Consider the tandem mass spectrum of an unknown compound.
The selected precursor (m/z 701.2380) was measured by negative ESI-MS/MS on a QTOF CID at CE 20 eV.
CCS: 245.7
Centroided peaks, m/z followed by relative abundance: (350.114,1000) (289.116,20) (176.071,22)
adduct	[2M-H]-
fragments	350.114 C19H16N3O4-
formula	C19H17N3O4
rdbe	13
groups	carboxylic acid, amide, benzene ring, imidazole
smiles	O=C(O)C1Cc2ccccc2CN1C(=O)Cn1c(=O)[nH]c2ccccc21
